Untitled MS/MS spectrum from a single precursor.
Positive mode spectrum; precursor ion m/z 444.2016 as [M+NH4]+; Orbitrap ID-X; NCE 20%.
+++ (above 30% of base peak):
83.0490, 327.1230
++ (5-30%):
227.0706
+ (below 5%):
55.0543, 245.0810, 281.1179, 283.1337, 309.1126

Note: [M+NH4]+ assumed; M = 444.2016 - 18.0338 = 426.1678 Da.
The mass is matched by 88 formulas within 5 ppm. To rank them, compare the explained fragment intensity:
C24H26O7 -0.2 ppm, 100%
C16H28ClFN4O6 -0.9 ppm, 99%
C18H33ClFN2O2PS +1.1 ppm, 98%
Formula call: C24H26O7 | -0.2 ppm | RDBE 12
Annotated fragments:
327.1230 C19H19O5+, loss of C5H11NO2
281.1179 C18H17O3+, loss of C6H13NO4
245.0810 C14H13O4+, loss of C10H17NO3
227.0706 C14H11O3+, loss of C10H19NO4
83.0490 C5H7O+, loss of C19H23NO6
Assign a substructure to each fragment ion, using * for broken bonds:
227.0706 *C1c2c(ccc3ccc(=O)oc23)OC(C)(C)C1*
Name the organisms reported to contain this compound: Glehnia littoralis
The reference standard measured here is [8,8-dimethyl-9-(3-methylbut-2-enoyloxy)-2-oxo-9,10-dihydropyrano[2,3-f]chromen-10-yl] 3-methylbut-2-enoate, C24H26O7, CC(C)=CC(=O)OC1c2c(ccc3ccc(=O)oc23)OC(C)(C)C1OC(=O)C=C(C)C.
Isomeric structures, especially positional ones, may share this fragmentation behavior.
